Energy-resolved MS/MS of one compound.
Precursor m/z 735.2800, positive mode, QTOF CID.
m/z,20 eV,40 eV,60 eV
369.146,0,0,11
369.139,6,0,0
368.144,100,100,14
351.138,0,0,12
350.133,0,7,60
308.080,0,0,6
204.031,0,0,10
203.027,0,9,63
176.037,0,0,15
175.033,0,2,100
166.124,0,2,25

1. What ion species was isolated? [2M+H]+
2. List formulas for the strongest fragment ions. 350.133 C20H20N3OS+; 175.033 C9H7N2S+; 166.124 C10H16NO+
3. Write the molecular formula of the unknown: C20H21N3O2S
4. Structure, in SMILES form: CCCOc1ccc(NC(=O)Cc2csc(-c3cccnc3)n2)c(C)c1
